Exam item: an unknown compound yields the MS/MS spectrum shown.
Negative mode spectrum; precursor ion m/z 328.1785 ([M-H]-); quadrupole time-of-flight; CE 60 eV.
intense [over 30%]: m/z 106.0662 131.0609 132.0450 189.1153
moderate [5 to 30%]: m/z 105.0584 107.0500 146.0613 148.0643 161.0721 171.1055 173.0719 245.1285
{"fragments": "189.1153 C10H13N4-; 132.0450 C8H6NO-; 131.0609 C8H7N2-; 106.0662 C7H8N-; 105.0584 C7H7N-", "formula": "C17H23N5O2", "rdbe": "9", "smiles": "Cc1cc(C(=O)NCc2cnn(C)n2)ccc1NC(=O)CC(C)C"}
